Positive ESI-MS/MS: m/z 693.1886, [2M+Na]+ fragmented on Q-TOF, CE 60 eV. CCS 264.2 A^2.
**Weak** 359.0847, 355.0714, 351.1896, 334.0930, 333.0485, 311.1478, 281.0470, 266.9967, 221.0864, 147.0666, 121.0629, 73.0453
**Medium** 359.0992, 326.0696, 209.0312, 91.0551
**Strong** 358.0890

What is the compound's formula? C17H18FNO3S. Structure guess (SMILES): CCOc1cc(S(=O)(=O)N2CCc3ccccc3C2)ccc1F.
